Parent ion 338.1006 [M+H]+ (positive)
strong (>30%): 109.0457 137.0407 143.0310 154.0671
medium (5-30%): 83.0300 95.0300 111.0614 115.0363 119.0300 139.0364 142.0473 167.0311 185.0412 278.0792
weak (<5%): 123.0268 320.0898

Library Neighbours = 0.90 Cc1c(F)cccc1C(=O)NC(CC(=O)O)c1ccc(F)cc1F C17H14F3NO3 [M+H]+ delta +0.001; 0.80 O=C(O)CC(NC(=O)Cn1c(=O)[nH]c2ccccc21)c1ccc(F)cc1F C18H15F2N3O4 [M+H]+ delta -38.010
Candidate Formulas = C17H14F3NO3 (+2.2 ppm), C19H15NO5 (-5.0 ppm), C15H11F4N5 (-5.1 ppm), C12H15N7O3S (-7.1 ppm), C12H12F5N5O (-8.5 ppm); 82 CHNOPSFCl formulas within 10 ppm
Formula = C17H14F3NO3
Precursor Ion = C17H15F3NO3+
Fragments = 320.0898 C17H13F3NO2+; 278.0792 C15H11F3NO+; 185.0412 C9H7F2O2+
Smiles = Cc1cc(F)cc(C(=O)NC(CC(=O)O)c2ccc(F)cc2F)c1
Name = 3-(2,4-difluorophenyl)-3-[(3-fluoro-5-methylphenyl)formamido]propanoic acid
Instrument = Bruker timsTOF Pro 2
Collision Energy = stepped 20/40/60 eV
Ccs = 175.0
